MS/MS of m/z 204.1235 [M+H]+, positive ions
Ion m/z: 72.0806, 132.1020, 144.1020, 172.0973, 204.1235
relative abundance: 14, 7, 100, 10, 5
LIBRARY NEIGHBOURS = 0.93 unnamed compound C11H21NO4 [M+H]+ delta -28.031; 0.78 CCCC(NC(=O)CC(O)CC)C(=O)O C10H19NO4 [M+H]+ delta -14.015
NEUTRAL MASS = 203.1158
FORMULA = C9H17NO4
DIAGNOSTIC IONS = 72.0806 = valine immonium
CLASS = Organic acids and derivatives > Carboxylic acids and derivatives > Amino acids, peptides, and analogues
GROUPS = ester; amide; alcohol; methoxy
SMILES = C(C)(C)C(NC(=O)C(C)O)C(=O)OC
INSTRUMENT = Orbitrap ID-X
COLLISION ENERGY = NCE 15
